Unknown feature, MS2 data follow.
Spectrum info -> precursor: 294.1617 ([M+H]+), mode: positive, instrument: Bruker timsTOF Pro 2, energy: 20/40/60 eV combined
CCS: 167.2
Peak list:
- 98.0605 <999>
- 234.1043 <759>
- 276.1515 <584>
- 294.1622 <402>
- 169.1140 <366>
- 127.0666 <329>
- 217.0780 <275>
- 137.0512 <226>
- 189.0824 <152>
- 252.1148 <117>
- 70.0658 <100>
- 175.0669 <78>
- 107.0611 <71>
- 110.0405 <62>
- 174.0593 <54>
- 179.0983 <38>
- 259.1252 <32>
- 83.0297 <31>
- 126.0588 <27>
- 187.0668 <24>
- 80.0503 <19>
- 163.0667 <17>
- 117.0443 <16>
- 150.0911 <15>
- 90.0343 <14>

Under [M+H]+, neutral M equals 294.1617 - 1.0073 = 293.1544 Da.
Exam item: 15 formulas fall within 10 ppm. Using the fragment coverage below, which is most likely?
C16H24NO2P -0.1 ppm, 87%
C17H24ClNO -0.7 ppm, 59%
C15H20FN3O2 +1.6 ppm, 92%
C8H17F2N9O +6.9 ppm, 78%
C10H23N5O3S +7.7 ppm, 62%
Second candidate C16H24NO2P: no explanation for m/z 110.0405. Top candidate C15H20FN3O2: C6H5FN+.
Fragment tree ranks C15H20FN3O2 first (+1.6 ppm, RDBE 7).
Top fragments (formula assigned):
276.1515 C15H19FN3O+, loss of water (H2O)
252.1148 C12H15FN3O2+, loss of propene (C3H6)
234.1043 C12H13FN3O+, loss of C3H8O
217.0780 C12H10FN2O+, loss of C3H11NO
189.0824 C11H10FN2+, loss of C4H11NO2
169.1140 C9H14FN2+, loss of C6H7NO2
137.0512 C7H6FN2+, loss of C8H15NO2
127.0666 C6H8FN2+, loss of C9H13NO2
98.0605 C5H8NO+, loss of C10H13FN2O
Fragment-to-structure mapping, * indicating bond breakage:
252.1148 *Nc1cccc(F)c1NC(=O)C1CCCC(=O)N1
234.1043 *CC(N*)C(=O)Nc1c(F)cccc1NC(C)C
169.1140 *Nc1c(F)cccc1NC(C)C
127.0666 *Nc1cccc(F)c1N*
Match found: C15H20FN3O2 / N(c1cccc(F)c1NC(=O)C1CCCC(=O)N1)C(C)C
